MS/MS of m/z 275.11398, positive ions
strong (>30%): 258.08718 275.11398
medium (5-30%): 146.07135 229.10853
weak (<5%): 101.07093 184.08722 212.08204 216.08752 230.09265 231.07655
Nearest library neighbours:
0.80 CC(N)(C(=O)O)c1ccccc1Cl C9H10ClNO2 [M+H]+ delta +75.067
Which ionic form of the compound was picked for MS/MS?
[M+H]+
State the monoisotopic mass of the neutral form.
274.1066
Chemical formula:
C13H14N4O3
Determine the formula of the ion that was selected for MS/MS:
C13H15N4O3+
Sum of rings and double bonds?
9
Structural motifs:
carboxylic acid; amide; benzene ring; pyrimidine
Structure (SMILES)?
NC(=O)CCC(Nc1ncnc2ccccc12)C(=O)O
Which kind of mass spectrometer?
Orbitrap ID-X
Energy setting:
NCE 20
